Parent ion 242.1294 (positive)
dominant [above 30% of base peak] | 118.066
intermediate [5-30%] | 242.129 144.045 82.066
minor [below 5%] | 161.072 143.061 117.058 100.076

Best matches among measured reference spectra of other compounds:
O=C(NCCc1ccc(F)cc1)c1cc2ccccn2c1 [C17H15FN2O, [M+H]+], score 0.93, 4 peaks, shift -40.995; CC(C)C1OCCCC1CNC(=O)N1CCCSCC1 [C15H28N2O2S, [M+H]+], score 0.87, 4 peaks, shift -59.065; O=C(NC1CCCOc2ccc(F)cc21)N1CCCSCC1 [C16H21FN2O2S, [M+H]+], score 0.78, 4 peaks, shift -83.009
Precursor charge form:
[M+H]+
Neutral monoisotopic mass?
241.1215
Predicted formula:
C14H15N3O
Structure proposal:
CCC(CC#N)NC(=O)c1cc2ccccn2c1
Identify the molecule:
N-(1-cyanobutan-2-yl)indolizine-2-carboxamide
Instrument:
Bruker timsTOF Pro 2
Which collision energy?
20 eV
Collision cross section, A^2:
160.3
